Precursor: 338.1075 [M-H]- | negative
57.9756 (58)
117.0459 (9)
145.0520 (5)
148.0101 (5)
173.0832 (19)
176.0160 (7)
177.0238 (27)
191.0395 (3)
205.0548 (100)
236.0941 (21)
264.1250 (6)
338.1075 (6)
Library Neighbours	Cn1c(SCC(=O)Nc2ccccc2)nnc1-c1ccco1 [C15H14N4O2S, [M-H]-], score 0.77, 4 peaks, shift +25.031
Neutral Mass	339.1154
Candidate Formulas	C16H19ClFN3O2 (-0.6 ppm), C13H22FNO6S (-1.2 ppm), C14H15F2N5O3 (+1.4 ppm), C17H17N5OS (-1.8 ppm); 29 CHNOPSFCl formulas within 5 ppm
Formula	C17H17N5OS
Fragments	205.0548 C9H9N4S-, 177.0238 C7H5N4S-, 57.9756 CNS-
Smiles	CCn1c(SCC(=O)Nc2ccccc2)nnc1-c1cccnc1
Instrument	Orbitrap ID-X, MSn scans merged into one pseudo-MS2
Collision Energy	stepped or merged NCE 20/30/40/60
